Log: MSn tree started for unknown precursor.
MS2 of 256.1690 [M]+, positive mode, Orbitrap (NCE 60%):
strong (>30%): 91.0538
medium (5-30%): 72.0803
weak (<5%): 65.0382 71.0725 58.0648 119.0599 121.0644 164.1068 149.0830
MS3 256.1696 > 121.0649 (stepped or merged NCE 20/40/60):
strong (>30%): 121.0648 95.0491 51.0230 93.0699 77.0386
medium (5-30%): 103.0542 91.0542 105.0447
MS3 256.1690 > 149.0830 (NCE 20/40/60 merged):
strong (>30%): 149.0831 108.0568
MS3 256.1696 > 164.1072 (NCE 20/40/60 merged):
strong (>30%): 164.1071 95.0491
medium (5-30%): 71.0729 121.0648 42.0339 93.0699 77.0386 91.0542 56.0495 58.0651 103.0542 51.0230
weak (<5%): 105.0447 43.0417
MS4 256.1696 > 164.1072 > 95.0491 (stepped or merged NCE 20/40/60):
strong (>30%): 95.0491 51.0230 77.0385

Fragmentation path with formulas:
C17H22NO+ -(C9H13N)-> C8H9O+
C17H22NO+ -(C8H11)-> C9H11NO+
C17H22NO+ -(C7H8)-> C10H14NO+ -(C4H7N)-> C6H7O+
Candidate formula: C17H22NO+
Class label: Phenylmethylamines
Annotated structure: C[N+](C)(CCOc1ccccc1)Cc1ccccc1
Structure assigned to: Bephenium
